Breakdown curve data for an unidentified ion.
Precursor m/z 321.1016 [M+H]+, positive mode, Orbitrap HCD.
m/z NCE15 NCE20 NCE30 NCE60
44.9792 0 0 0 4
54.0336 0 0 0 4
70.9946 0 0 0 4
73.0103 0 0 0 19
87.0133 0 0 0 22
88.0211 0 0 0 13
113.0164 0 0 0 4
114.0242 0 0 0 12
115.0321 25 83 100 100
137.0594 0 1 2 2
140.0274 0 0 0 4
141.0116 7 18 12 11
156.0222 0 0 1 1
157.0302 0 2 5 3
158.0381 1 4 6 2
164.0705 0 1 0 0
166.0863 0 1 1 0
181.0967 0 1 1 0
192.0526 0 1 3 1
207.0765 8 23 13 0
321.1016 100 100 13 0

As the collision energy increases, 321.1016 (C14H17N4O3S+) gives way to 115.0321 (C4H7N2S+) as the dominant ion.
Which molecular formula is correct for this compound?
C14H16N4O3S
Which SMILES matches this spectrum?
COc1cccc(C=NNC(=O)c2sc(N)nc2C)c1OC
